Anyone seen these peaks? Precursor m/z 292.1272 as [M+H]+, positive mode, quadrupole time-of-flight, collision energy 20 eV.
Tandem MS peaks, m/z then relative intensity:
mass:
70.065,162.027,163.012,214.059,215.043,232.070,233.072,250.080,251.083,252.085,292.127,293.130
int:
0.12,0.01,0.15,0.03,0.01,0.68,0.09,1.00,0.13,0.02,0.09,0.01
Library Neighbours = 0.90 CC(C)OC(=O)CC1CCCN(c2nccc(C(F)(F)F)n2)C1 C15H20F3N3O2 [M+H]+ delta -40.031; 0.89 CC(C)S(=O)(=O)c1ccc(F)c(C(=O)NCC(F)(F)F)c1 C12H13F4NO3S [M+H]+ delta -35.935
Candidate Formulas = C12H16F3N3O2 (+1.6 ppm), C15H18FN3S (-2.1 ppm), C8H18N7O3P (-3.3 ppm), C14H17N3O4 (-6.8 ppm), C18H14FN3 (+9.4 ppm); 24 CHNOPSFCl formulas within 10 ppm
Formula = C12H16F3N3O2
Fragments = 250.080 C9H11F3N3O2+, 232.070 C9H9F3N3O+, 214.059 C9H7F3N3+, 163.012 C5H2F3N2O+, 70.065 C4H8N+
Neutral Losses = C3H6 (propene) to 250.080
Groups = amide, imidazole, trifluoromethyl
Smiles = CC(C)OC1CC(NC(=O)c2nc[nH]c2C(F)(F)F)C1
